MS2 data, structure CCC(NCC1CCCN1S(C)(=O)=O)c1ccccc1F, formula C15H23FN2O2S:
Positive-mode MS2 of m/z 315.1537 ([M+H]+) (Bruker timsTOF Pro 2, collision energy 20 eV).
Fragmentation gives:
Strong (over 30%): m/z 109.0452 [C7H6F+]; 137.0765 [C9H10F+]; 162.0587 [C6H12NO2S+]; 179.0853; 315.1542 [C15H24FN2O2S+]
